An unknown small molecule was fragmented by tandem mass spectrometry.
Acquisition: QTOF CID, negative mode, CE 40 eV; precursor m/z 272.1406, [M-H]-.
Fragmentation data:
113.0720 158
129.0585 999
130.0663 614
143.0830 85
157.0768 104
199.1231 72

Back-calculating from [M-H]-, 272.1406 + 1.0073 yields a neutral mass of 273.1479 Da.
Against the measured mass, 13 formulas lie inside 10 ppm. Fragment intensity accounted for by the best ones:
C15H19N3O2 +0.5 ppm, 100%
C12H20FN3O3 -3.6 ppm, 15%
C10H19F4N3O +5.3 ppm, 8%
C8H16FN9O +6.2 ppm, 96%
C13H18F3N3 +9.5 ppm, 79%
The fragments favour C15H19N3O2 (+0.5 ppm; RDBE 8).
Sub-formulas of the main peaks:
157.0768 C10H9N2-, loss of C5H9NO2
143.0830 C6H11N2O2-, loss of C9H7N
130.0663 C9H8N-, loss of C6H10N2O2
129.0585 C9H7N-, loss of C6H11N2O2
113.0720 C5H9N2O-, loss of C10H9NO
Fragment-to-structure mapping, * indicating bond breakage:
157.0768 *CN(*)Cc1cccc2cc[nH]c12
143.0830 *N1CCOC(C)C1C(N)=O
130.0663 *Cc1cccc2cc[nH]c12
129.0585 *Cc1cccc2cc[nH]c12
Pretty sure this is (2R,3S)-4-[(1H-indol-7-yl)methyl]-2-methylmorpholine-3-carboxamide, C15H19N3O2, SMILES CC1OCCN(Cc2cccc3cc[nH]c23)C1C(N)=O.
